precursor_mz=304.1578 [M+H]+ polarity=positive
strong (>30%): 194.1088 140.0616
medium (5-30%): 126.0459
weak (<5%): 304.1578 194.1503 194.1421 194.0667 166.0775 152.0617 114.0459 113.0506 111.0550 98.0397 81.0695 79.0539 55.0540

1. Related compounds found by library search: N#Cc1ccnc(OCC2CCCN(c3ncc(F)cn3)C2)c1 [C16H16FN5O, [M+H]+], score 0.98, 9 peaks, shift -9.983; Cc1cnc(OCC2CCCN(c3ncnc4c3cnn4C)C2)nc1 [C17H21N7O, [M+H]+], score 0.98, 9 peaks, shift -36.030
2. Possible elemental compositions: C14H23ClFN3O (-2.8 ppm), C15H18FN5O (+3.2 ppm), C9H20F3N5O3 (-4.3 ppm); 11 CHNOPSFCl formulas within 5 ppm
3. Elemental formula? C15H18FN5O
4. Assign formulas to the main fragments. 194.1088 C10H13FN3+, 140.0616 C6H7FN3+, 126.0459 C5H5FN3+
5. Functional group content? piperidine, pyrimidine, aryl fluoride
6. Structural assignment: Cc1cnc(OCC2CCCN(c3ncc(F)cn3)C2)nc1
7. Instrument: Orbitrap ID-X
8. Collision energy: stepped or merged NCE 15/20/60
